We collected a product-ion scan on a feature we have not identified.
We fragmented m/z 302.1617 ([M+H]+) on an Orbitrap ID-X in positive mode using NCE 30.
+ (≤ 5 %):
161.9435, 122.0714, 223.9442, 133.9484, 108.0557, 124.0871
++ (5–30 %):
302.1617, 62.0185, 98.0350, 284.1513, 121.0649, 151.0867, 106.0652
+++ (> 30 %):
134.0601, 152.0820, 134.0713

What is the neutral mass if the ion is [M+H]+? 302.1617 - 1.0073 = 301.1544 Da.
Candidates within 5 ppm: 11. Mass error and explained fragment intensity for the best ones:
C7H21ClFN9O +0.9 ppm, 47%
C15H19N5O2 +1.8 ppm, 88%
C12H20FN5O3 -2.0 ppm, 88%
C13H24N3O3P -3.7 ppm, 84%
C14H24ClN3O2 -4.3 ppm, 34%
Candidate C15H19N5O2 preferred (+1.8 ppm, RDBE 9); candidates such as C12H20FN5O3 achieve the same coverage only with more heteroatom kinds.
Fragments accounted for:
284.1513 C15H18N5O+, loss of water (H2O)
152.0820 C7H10N3O+, loss of C8H10N2O
151.0867 C8H11N2O+, loss of C7H9N3O
134.0713 C7H8N3+, loss of C8H12N2O2
134.0601 C8H8NO+, loss of C7H12N4O
106.0652 C7H8N+, loss of C8H12N4O2
98.0350 C3H4N3O+, loss of C12H16N2O
These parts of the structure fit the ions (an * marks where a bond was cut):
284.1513 *C(CCC(*)c1ncn[nH]1)CNC(=O)c1ccncc1CC
152.0820 *CC1CCC(c2ncn[nH]2)O1
151.0867 *NC(=O)c1ccncc1CC
134.0601 *C(=O)c1ccncc1CC
Record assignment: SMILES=O1C(CNC(=O)c2ccncc2CC)CCC1c1ncn[nH]1; formula=C15H19N5O2
